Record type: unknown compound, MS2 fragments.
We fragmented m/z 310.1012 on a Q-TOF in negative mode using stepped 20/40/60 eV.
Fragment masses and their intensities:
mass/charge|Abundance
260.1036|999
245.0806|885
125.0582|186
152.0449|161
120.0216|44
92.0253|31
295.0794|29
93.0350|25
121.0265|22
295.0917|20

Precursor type [M-H]-; M(neutral) = 310.1012 + 1.0073 = 311.1085 Da.
Formula: C14H15F2N3O3, +1.1 ppm, RDBE 8 (one of 40 candidates at 10 ppm).
Peak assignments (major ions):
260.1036 C13H14N3O3-, loss of CF2
245.0806 C12H11N3O3-, loss of C2H3F2
152.0449 C6H6N3O2-, loss of C8H8F2O
Putative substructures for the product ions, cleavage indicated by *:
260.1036 *Oc1ccccc1C(=O)Nc1c(C)nn(C)c1OC
The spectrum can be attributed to 2-(difluoromethoxy)-N-(5-methoxy-1,3-dimethyl-1H-pyrazol-4-yl)benzamide, C14H15F2N3O3, COc1c(NC(=O)c2ccccc2OC(F)F)c(C)nn1C.
